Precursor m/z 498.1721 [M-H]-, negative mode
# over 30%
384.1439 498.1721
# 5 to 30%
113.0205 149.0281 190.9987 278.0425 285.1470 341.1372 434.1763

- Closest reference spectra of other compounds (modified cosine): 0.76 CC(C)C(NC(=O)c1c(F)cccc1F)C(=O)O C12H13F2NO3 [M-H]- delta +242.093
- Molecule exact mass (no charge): 499.1806
- Candidate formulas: C27H27F2NO6 (-2.5 ppm), C25H29N3O6S (+3.3 ppm), C13H35FN7O6PS2 (-3.6 ppm), C25H30Cl2F3N3 (+5.0 ppm); 158 CHNOPSFCl formulas within 5 ppm
- Suggest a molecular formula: C27H27F2NO6
- Write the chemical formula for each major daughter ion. 434.1763 C26H25FNO4-; 384.1439 C21H22NO6-; 149.0281 C8H4FNO-; 113.0205 C6H3F2-
- Detected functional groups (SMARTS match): carboxylic acid; amide; methoxy; benzene ring; aryl fluoride
- SMILES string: CCOCc1cc(OC)c(-c2ccc(CC(NC(=O)c3c(F)cccc3F)C(=O)O)cc2)c(OC)c1
- Proposed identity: Firategrast
- MS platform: Orbitrap ID-X
- CE: NCE 20
